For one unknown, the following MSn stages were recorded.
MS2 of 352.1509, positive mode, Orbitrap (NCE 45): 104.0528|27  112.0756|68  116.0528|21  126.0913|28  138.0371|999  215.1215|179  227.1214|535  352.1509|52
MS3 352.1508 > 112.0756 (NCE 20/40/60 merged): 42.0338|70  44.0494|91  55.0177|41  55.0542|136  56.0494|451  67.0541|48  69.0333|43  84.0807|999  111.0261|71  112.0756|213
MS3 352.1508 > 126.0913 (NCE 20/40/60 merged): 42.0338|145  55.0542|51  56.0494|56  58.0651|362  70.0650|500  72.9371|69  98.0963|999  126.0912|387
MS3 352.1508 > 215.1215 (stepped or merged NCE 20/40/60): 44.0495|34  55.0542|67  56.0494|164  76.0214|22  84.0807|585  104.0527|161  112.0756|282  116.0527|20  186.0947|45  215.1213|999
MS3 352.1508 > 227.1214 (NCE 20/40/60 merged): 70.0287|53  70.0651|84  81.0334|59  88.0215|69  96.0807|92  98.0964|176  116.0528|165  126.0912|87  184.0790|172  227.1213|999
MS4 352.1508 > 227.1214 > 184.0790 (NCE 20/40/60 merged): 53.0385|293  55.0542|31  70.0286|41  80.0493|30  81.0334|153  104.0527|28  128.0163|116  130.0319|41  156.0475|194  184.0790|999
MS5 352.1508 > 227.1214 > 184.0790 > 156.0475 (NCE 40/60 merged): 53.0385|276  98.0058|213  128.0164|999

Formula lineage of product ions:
C17H26N3OS2+ -(C11H16N2S2)-> C6H10NO+
C17H26N3OS2+ -(C10H14N2S2)-> C7H12NO+
C17H26N3OS2+ -(C7H7NS)-> C10H19N2OS+
C17H26N3OS2+ -(C6H7NS)-> C11H19N2OS+ -(C2H5N)-> C9H14NOS+ -(C2H4)-> C7H10NOS+
- What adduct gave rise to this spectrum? [M+H]+
- Formula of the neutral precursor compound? C17H25N3OS2
- Name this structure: 4-[1-({4H,5H,6H-cyclopenta[d][1,3]thiazol-2-yl}methyl)piperidine-3-carbonyl]thiomorpholine
- Propose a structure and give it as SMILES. O=C(C1CCCN(Cc2nc3c(s2)CCC3)C1)N1CCSCC1
